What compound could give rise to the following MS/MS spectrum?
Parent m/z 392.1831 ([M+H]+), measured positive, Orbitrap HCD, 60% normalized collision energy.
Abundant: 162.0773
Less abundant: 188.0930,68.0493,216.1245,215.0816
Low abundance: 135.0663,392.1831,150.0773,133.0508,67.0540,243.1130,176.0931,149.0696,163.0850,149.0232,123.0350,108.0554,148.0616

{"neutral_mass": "391.1757", "precursor_ion": "C20H22N7O2+", "fragments": "216.1245 C11H14N5+; 215.0816 C12H11N2O2+; 188.0930 C9H10N5+; 162.0773 C7H8N5+; 68.0493 C4H6N+", "formula": "C20H21N7O2", "rdbe": "14", "groups": "imide, urea, benzene ring, piperidine, imidazole, pyrimidine", "smiles": "Cn1cnc2ncnc(N3CCC(N4CC(=O)N(c5ccccc5)C4=O)CC3)c21", "name": "1-[1-(7-methyl-7H-purin-6-yl)piperidin-4-yl]-3-phenylimidazolidine-2,4-dione"}
